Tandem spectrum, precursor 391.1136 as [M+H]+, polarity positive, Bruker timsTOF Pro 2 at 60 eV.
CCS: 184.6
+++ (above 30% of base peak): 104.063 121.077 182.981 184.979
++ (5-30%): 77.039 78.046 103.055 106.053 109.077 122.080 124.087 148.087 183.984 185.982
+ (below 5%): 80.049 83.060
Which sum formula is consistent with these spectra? C18H23BrN4O. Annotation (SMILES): c1c(CN2CC(NC(C)=O)C(c3nccn3C)C2)ccc(C)c1Br.
